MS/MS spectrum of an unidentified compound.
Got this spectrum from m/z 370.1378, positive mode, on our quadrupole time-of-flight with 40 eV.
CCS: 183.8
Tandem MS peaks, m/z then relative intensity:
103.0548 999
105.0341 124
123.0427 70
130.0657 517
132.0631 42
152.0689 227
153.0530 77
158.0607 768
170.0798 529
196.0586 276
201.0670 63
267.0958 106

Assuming [M+H]+, what neutral mass results? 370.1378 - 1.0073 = 369.1305 Da.
Considering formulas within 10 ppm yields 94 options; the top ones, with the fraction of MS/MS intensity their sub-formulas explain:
C12H16FN9O4 -1.1 ppm, 100%
C17H18F3N3O3 +1.3 ppm, 100%
C15H15N9O3 +2.0 ppm, 100%
Fragment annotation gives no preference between C17H18F3N3O3 and C15H15N9O3; C17H18F3N3O3 is the formula (+1.3 ppm, RDBE 9).
Major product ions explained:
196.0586 C7H9F3NO2+, loss of C10H10N2O
170.0798 C6H11F3NO+, loss of C11H8N2O2
158.0607 C7H9FNO2+, loss of C10H10F2N2O
152.0689 C6H9F3N+, loss of C11H10N2O3
130.0657 C9H8N+, loss of C8H11F3N2O3
Formula C17H18F3N3O3 - structure O=C(NCc1coc(-c2ccccc2)n1)N1CC(CO)C(C(F)(F)F)C1.
